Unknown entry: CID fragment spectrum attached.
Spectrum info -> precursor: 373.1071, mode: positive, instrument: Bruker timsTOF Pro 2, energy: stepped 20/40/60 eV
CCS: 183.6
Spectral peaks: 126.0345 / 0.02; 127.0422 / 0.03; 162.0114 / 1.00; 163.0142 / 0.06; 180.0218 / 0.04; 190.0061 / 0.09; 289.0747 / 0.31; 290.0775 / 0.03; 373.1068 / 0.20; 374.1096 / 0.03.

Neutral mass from [M+H]+: 373.1071 - 1.0073 = 372.0998 Da.
Mass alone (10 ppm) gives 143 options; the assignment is C18H17ClN4O3, error +2.4 ppm, RDBE 12.
Annotated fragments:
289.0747 C15H14ClN2O2+, loss of C3H4N2O
190.0061 C10H5ClNO+, loss of C8H13N3O2
162.0114 C9H5ClN+, loss of C9H13N3O3
127.0422 C9H5N+, loss of C9H13ClN3O3
Q: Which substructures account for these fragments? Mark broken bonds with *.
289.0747 *C1CC(OC)CN1C(=O)c1ccc2ccc(Cl)cc2n1
190.0061 *C(=O)c1ccc2ccc(Cl)cc2n1
162.0114 *c1ccc2ccc(Cl)cc2n1
127.0422 *c1ccc2ccc(*)nc2c1
Structure: COC1CC(c2nnc(C)o2)N(C(=O)c2ccc3ccc(Cl)cc3n2)C1 (C18H17ClN4O3).
